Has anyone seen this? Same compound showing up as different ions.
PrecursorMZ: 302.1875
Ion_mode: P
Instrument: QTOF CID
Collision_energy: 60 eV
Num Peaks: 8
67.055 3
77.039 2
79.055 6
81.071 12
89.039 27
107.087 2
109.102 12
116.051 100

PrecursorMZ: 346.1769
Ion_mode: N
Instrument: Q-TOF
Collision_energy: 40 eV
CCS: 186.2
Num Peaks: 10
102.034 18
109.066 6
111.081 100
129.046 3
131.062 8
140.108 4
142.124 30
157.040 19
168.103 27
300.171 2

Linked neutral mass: 301.1802 from 302.1875 as [M+H]+, 301.1787 from 346.1769 as [M+HCOO]-
FORMULA: C17H23N3O2
FRAGMENTS: from the [M+H]+ precursor, 116.051 C8H6N+, 109.102 C8H13+, 89.039 C7H5+, 81.071 C6H9+, 79.055 C6H7+
SMILES: CC1(CNC(=O)NCc2cccc(C#N)c2)CCCCC1O
